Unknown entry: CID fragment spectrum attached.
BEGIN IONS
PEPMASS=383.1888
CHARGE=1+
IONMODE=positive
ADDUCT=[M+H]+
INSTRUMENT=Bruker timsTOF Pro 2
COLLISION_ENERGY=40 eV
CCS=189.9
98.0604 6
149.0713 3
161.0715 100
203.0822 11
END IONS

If [M+H]+ is correct, the neutral compound is 383.1888 - 1.0073 = 382.1815 Da.
75 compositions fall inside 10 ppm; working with C21H23FN4O2 (+2.7 ppm; RDBE 12).
Main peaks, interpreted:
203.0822 C11H11N2O2+, loss of C10H13FN2
149.0713 C8H9N2O+, loss of C13H15FN2O
98.0604 C5H8NO+, loss of C16H16FN3O
Substructure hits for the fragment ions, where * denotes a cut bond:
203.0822 *C(=O)CCn1c(=O)n(C)c2ccccc21
149.0713 *n1c(=O)n(C)c2ccccc21
Our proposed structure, c1(F)cccc(C2CNCCN2C(=O)CCn2c(=O)n(C)c3ccccc32)c1, matches the formula C21H23FN4O2.
Isomers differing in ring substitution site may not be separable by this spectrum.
